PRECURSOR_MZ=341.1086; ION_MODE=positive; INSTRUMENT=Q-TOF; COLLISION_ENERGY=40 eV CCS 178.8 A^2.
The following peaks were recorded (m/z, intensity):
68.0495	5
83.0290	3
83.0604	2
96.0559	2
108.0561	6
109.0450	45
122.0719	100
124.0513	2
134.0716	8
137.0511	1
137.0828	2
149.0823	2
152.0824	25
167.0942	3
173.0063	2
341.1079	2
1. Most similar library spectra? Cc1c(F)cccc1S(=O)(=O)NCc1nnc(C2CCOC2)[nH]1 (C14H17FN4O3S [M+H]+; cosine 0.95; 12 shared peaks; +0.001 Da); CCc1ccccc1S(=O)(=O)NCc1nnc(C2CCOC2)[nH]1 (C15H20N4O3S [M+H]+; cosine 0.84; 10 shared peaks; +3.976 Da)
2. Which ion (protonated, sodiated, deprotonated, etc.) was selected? [M+H]+
3. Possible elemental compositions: C14H17FN4O3S (+2.3 ppm), C15H10F2N8 (+4.9 ppm), C12H14F2N8S (-5.0 ppm), C12H17ClN8S (+8.2 ppm), C10H19F3O9 (+9.4 ppm); 90 CHNOPSFCl formulas within 10 ppm
4. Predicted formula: C14H17FN4O3S
5. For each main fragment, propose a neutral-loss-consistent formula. 152.0824 C7H10N3O+; 134.0716 C7H8N3+; 109.0450 C7H6F+
6. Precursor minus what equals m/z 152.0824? C7H8FNO2S
7. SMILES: Cc1ccc(F)cc1S(=O)(=O)NCc1nnc(C2CCOC2)[nH]1
